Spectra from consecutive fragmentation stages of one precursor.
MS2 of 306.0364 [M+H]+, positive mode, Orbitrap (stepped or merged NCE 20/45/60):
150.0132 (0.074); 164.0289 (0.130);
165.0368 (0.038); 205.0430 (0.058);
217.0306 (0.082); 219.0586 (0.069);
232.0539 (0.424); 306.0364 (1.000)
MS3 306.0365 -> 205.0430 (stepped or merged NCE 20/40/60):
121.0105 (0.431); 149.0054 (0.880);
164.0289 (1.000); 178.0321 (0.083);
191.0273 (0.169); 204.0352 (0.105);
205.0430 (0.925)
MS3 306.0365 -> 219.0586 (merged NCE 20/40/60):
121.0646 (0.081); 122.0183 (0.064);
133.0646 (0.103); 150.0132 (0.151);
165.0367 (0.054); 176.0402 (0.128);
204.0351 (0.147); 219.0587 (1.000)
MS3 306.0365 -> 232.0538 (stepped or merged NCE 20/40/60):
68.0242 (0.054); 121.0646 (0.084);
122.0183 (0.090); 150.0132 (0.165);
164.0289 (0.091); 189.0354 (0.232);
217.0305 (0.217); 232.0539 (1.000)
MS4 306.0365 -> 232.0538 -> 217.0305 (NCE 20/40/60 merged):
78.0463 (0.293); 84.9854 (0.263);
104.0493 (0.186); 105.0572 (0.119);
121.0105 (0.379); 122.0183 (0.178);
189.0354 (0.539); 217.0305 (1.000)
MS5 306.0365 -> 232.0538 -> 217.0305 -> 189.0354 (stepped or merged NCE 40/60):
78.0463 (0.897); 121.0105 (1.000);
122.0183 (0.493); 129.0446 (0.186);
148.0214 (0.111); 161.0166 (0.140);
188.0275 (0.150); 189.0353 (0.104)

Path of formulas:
C13H12N3O2S2+ -(C3H3NOS)-> C10H9N2OS+
C13H12N3O2S2+ -(C2HNOS)-> C11H11N2OS+
C13H12N3O2S2+ -(C2H2OS)-> C11H10N3OS+ -(CH3)-> C10H7N3OS+ -(CO)-> C9H7N3S+
FORMULA: C13H11N3O2S2
SMILES: COc1ccc(-c2csc(N3C(=O)CNC3=S)n2)cc1
